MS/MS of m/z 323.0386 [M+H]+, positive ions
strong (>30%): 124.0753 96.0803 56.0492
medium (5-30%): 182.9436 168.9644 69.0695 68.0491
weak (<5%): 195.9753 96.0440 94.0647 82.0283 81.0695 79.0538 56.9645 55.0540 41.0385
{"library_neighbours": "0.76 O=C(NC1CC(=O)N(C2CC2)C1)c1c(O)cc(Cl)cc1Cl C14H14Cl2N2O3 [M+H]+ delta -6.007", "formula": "C14H15BrN2O2", "rdbe": "8", "smiles": "O=C(NC1CC(=O)N(C2CC2)C1)c1ccc(Br)cc1", "instrument": "Orbitrap ID-X", "collision_energy": "60% (normalized)"}
